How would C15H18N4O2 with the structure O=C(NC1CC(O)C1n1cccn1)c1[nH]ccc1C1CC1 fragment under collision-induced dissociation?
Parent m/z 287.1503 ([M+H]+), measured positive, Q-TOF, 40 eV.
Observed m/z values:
>30%: 106.0655
5-30%: 68.0501	69.0340	69.0453	77.0391	79.0547	86.0605	111.0556	154.0978
<5%: 134.0603
